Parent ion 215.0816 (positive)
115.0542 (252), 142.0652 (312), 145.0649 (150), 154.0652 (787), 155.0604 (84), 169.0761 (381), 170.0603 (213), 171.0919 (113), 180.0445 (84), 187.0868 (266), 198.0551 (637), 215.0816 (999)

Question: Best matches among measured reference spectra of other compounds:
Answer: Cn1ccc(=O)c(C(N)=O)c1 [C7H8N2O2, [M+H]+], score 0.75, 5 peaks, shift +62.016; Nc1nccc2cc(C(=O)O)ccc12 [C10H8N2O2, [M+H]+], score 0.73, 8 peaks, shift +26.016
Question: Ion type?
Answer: [M+H]+
Question: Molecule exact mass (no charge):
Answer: 214.0742
Question: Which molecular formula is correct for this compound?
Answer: C12H10N2O2
Question: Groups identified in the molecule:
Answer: carboxylic acid, benzene ring, pyridine
Question: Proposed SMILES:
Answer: Nc1ncc(C(=O)O)cc1-c1ccccc1
Question: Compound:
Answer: 6-amino-5-phenylpyridine-3-carboxylic acid
Question: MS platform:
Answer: Orbitrap ID-X
Question: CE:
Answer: 45% (normalized)
